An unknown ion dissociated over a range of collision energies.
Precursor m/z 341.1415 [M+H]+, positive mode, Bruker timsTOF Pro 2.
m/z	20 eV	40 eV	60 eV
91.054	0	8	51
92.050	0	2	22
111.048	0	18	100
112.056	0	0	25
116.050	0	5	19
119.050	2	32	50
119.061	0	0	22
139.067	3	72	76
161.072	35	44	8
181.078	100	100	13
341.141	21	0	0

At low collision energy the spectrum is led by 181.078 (C9H10FN2O+); at high energy, 111.048 (C6H6FN+) takes over.
Fragments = 181.078 C9H10FN2O+; 139.067 C7H8FN2+; 119.061 C7H7N2+; 116.050 C8H6N+; 112.056 C6H7FN+; 111.048 C6H6FN+; 92.050 C6H6N+; 91.054 C7H7+
Formula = C18H17FN4O2
Smiles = CC(=O)Nc1ccc(F)c(NCc2nnc(-c3ccccc3C)o2)c1
